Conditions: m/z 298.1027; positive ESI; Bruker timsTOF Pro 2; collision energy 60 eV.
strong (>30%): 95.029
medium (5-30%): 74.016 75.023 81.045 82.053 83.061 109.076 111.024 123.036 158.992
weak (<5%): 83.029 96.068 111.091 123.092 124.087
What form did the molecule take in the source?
[M+H]+
Neutral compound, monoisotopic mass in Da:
297.0947
Proposed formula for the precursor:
C13H17FN3O2S+
Dominant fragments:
95.029 C6H4F+, 83.061 C4H7N2+, 82.053 C4H6N2+, 81.045 C4H5N2+, 75.023 C6H3+
What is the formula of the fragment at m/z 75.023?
C6H3+
How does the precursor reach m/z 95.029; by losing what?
C7H13N3O2S
Molecular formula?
C13H16FN3O2S
What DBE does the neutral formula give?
7
Moieties:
sulfonamide; benzene ring; imidazole; aryl fluoride
Resolved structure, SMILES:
Cc1nccn1CCCNS(=O)(=O)c1ccccc1F
